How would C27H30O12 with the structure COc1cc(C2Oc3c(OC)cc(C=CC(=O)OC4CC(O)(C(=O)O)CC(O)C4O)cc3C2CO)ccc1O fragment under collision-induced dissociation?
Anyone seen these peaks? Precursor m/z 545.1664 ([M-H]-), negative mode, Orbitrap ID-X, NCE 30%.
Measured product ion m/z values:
ions = [(93.0346,59,"C6H5O-"),(173.0455,215,"C7H9O5-"),(191.0559,999,"C7H11O6-"),(353.1009,166)]
